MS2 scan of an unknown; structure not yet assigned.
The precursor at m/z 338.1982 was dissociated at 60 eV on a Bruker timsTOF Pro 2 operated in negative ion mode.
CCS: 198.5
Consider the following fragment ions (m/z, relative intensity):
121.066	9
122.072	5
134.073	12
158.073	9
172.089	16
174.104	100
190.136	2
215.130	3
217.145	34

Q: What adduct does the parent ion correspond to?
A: [M-H]-
Q: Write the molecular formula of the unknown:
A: C19H25N5O
Q: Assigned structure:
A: Cc1cc(C)c(C(=O)N2CC(c3nc(C4CC4)n[nH]3)C(C3CC3)C2)[nH]1
